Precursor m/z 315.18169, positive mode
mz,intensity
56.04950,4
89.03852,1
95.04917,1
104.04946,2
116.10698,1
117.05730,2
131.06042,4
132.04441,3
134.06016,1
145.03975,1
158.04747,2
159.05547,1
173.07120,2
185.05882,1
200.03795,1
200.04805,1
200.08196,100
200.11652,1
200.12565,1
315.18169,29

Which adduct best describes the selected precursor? [M+H]+. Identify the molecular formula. C17H22N4O2. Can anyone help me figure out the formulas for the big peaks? 200.08196 C11H10N3O+; 131.06042 C8H7N2+; 56.04950 C3H6N+. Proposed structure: Cn1ccnc1-c1cccc(NC(=O)N2CCCC(CO)C2)c1. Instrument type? Orbitrap ID-X, MSn scans merged into one pseudo-MS2. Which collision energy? stepped or merged NCE 20/30/40/60.
